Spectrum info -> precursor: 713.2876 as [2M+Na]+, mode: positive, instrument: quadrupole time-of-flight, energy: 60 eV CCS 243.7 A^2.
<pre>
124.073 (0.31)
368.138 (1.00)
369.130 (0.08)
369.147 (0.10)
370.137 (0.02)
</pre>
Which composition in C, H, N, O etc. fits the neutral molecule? C18H20FN3O3
PRECURSOR_FORMULA: C36H40F2N6NaO6+
What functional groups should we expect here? alcohol; urea; benzene ring; pyridine; pyrrolidine; aryl fluoride
Inferred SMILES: C(NC(=O)N1CCCC1CO)c1ccc(Oc2cccnc2)c(F)c1
